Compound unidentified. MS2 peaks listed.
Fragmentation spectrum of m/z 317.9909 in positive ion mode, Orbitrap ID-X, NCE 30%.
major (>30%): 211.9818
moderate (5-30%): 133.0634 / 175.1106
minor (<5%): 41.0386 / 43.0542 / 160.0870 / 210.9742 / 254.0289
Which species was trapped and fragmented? [M+H]+. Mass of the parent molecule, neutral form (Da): 316.9834. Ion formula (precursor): C10H13BrN3O2S+. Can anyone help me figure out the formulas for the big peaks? 211.9818 C7H7BrN3+, 133.0634 C7H7N3+. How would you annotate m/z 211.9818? C7H7BrN3+. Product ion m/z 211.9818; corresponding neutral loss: C3H6O2S. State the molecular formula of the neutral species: C10H12BrN3O2S. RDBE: 6. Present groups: aniline nitrogen, benzene ring, imidazole, aryl bromide. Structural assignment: CC(C)S(=O)(=O)n1c(N)nc2ccc(Br)cc21. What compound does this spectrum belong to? 6-bromo-1-(isopropylsulfonyl)-1H-benzimidazol-2-amine.
